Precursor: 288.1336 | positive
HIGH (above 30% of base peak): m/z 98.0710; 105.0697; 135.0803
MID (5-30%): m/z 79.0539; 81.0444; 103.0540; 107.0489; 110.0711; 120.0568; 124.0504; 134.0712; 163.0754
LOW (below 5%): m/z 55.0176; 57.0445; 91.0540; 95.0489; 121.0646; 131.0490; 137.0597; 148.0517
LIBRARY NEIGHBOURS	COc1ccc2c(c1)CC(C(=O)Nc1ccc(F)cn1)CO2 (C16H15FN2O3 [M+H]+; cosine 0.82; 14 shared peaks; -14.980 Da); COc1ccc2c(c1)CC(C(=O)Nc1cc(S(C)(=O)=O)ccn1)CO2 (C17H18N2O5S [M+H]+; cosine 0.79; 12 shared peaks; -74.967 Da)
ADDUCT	[M+H]+
FORMULA	C15H17N3O3
FRAGMENTS	163.0754 C10H11O2+; 135.0803 C9H11O+; 134.0712 C7H8N3+; 110.0711 C5H8N3+; 105.0697 C8H9+; 103.0540 C8H7+; 98.0710 C4H8N3+; 79.0539 C6H7+
SMILES	COc1ccc2c(c1)CC(C(=O)Nc1cc(C)[nH]n1)CO2
INSTRUMENT	Orbitrap ID-X
COLLISION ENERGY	NCE 60
